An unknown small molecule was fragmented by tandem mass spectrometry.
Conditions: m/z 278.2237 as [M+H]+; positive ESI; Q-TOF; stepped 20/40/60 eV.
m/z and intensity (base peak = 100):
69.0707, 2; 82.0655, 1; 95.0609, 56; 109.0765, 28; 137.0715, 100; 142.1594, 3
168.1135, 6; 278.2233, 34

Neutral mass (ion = [M+H]+): 278.2237 - 1.0073 = 277.2164 Da.
A 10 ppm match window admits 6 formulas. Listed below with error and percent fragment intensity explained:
C13H28FN3O2 -0.5 ppm, 1%
C16H27N3O +3.6 ppm, 99%
C9H24FN9 +9.2 ppm, 2%
We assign C16H27N3O, which fits the MS/MS peaks best (+3.6 ppm; RDBE = 5).
Interpretation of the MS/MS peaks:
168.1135 C8H14N3O+, loss of C8H14
137.0715 C7H9N2O+, loss of C9H19N
109.0765 C6H9N2+, loss of C10H19NO
95.0609 C5H7N2+, loss of C11H21NO
Fragment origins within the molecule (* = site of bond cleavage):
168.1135 *N(C)C(=O)CCc1ccn(C)n1
137.0715 *C(=O)CCc1ccn(C)n1
109.0765 *CCc1ccn(C)n1
95.0609 *Cc1ccn(C)n1
Spectrum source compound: CC(C1CCCCC1)N(C)C(=O)CCc1ccn(C)n1, C16H27N3O.
